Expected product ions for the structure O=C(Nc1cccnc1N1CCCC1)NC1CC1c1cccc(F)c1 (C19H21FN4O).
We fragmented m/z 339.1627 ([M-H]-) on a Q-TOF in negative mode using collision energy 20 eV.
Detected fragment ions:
tall [30-100%]: 162.1036 [C9H12N3-]
medium [5-30%]: 150.0723 [C9H9FN-] 176.0510
short [0-5%]: 148.0563 [C9H7FN-] 339.1631 [C19H20FN4O-]
